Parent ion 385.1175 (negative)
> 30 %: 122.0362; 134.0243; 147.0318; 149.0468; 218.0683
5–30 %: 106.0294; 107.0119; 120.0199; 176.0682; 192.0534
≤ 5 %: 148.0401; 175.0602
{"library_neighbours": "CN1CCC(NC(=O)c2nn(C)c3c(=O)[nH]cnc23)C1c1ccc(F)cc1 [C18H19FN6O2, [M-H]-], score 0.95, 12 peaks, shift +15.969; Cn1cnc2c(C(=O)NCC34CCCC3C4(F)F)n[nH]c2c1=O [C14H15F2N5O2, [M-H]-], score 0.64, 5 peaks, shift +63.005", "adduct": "[M-H]-", "formula": "C18H19ClN6O2", "precursor_ion": "C18H18ClN6O2-", "fragments": "218.0683 C9H8N5O2-, 192.0534 C7H6N5O2-, 149.0468 C6H5N4O-, 147.0318 C6H3N4O-, 106.0294 C6H4NO-", "smiles": "CN1CCC(NC(=O)c2nn(C)c3c(=O)[nH]cnc23)C1c1ccc(Cl)cc1", "instrument": "Bruker timsTOF Pro 2", "collision_energy": "60 eV", "ccs": "197.7"}
